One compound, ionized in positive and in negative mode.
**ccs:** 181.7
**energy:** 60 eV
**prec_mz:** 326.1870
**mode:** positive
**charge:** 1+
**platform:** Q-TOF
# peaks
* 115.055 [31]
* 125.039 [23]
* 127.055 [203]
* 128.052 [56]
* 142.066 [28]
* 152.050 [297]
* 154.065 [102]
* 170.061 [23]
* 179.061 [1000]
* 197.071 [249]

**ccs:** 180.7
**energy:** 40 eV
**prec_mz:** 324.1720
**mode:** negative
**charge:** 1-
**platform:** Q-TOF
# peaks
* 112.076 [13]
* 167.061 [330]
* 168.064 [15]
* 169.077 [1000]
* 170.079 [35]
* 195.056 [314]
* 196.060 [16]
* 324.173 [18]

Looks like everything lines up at 325.1797 from 326.1870 as [M+H]+; 325.1793 from 324.1720 as [M-H]- neutral.
FORMULA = C19H23N3O2
FRAGMENTS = from the [M+H]+ precursor, 197.071 C12H9N2O+; 179.061 C12H7N2+; 154.065 C11H8N+; 152.050 C11H6N+
SMILES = CC1CN(C(=O)Nc2cccnc2-c2ccccc2)CC(C)(C)O1
